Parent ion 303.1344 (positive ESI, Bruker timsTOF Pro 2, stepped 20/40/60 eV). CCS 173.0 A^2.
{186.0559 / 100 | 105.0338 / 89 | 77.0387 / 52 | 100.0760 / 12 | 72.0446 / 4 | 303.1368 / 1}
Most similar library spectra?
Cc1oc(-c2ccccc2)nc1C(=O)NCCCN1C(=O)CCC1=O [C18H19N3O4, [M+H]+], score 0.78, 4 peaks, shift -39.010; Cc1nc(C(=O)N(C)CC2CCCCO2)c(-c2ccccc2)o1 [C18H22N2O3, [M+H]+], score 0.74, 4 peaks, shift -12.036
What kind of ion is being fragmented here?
[M+H]+
Suggest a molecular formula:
C16H18N2O4
For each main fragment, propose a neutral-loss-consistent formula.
186.0559 C11H8NO2+; 100.0760 C5H10NO+; 77.0387 C6H5+
Which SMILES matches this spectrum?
Cc1noc(-c2ccccc2)c1C(=O)OCCC(=O)N(C)C
